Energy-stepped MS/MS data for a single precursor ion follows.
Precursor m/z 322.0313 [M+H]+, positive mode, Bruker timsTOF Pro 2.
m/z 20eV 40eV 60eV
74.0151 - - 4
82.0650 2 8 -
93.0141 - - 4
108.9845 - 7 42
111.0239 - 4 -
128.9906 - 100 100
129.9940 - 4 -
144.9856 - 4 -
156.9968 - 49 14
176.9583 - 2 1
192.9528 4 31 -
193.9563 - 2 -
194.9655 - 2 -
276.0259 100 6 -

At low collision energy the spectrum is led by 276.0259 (C11H12ClFNO2S+); at high energy, 128.9906 (C6H3ClF+) takes over.
FRAGMENTS: 276.0259 C11H12ClFNO2S+; 192.9528 C6H3ClFO2S+; 128.9906 C6H3ClF+; 108.9845 C6H2Cl+
FORMULA: C12H13ClFNO4S
SMILES: CC1(C(=O)O)CCN(S(=O)(=O)c2cc(F)ccc2Cl)C1
NAME: 1-(2-chloro-5-fluorobenzenesulfonyl)-3-methylpyrrolidine-3-carboxylic acid
